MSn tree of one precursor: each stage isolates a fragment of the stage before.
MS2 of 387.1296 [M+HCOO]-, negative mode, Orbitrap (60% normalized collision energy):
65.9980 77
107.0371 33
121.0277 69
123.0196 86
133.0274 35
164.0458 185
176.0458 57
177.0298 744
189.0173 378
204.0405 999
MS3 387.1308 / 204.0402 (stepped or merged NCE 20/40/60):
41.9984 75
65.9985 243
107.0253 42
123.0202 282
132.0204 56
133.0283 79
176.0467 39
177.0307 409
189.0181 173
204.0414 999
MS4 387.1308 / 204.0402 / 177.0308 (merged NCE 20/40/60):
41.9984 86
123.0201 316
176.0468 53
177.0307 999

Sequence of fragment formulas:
C18H19N4O6-, minus C9H13NO3 gives C9H6N3O3-, minus CHN gives C8H5N2O3-
{"formula": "C17H18N4O4", "smiles": "CCOc1ccc(NC(=O)Cn2c(C)nc3onc(C)c3c2=O)cc1", "name": "2-{3,6-DIMETHYL-4-OXO-4H,5H-[1,2]OXAZOLO[5,4-D]PYRIMIDIN-5-YL}-N-(4-ETHOXYPHENYL)ACETAMIDE"}
